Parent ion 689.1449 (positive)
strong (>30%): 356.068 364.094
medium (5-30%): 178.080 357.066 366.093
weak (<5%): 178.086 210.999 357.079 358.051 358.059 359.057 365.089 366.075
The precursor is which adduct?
[2M+Na]+
Formula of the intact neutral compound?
C15H15N3O4S
Annotated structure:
c1(Cn2cc(S(=O)(=O)N(C)C)ccc2=O)nc2ccccc2o1
Identify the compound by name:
1-[(1,3-benzoxazol-2-yl)methyl]-N,N-dimethyl-6-oxo-1,6-dihydropyridine-3-sulfonamide
Which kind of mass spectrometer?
Bruker timsTOF Pro 2
Energy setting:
40 eV
CCS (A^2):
255.7
